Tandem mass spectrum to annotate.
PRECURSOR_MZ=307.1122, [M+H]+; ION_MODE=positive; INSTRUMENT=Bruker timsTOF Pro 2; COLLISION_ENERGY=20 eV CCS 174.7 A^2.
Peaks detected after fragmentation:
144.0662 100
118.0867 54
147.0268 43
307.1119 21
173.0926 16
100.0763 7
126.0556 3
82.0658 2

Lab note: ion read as [M+H]+, so M = 307.1122 - 1.0073 = 306.1049 Da.
Mass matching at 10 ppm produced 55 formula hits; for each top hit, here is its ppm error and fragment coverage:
C15H18N2O3S +3.6 ppm, 99%
C11H18N2O8 -4.5 ppm, 80%
C7H14F4N6O3 -4.7 ppm, 98%
C8H18F3N4O3P -6.3 ppm, 98%
C12H16F2N2O5 +7.2 ppm, 80%
C15H18N2O3S or C7H14F4N6O3? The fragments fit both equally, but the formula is C15H18N2O3S (+3.6 ppm, RDBE 8).
Going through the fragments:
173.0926 C7H13N2O3+, loss of C8H6S
147.0268 C9H7S+, loss of C6H12N2O3
144.0662 C6H10NO3+, loss of C9H9NS
126.0556 C6H8NO2+, loss of C9H11NOS
118.0867 C5H12NO2+, loss of C10H7NOS
100.0763 C5H10NO+, loss of C10H9NO2S
Fragment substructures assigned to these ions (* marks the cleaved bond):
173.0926 *CNC(=O)N1CC(O)CC1CO
147.0268 *Cc1cc2ccccc2s1
144.0662 *C(=O)N1CC(O)CC1CO
118.0867 *N1CC(O)CC1CO
Final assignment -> (2S,4S)-N-[(1-benzothiophen-2-yl)methyl]-4-hydroxy-2-(hydroxymethyl)pyrrolidine-1-carboxamide, C15H18N2O3S, O=C(NCc1cc2ccccc2s1)N1CC(O)CC1CO
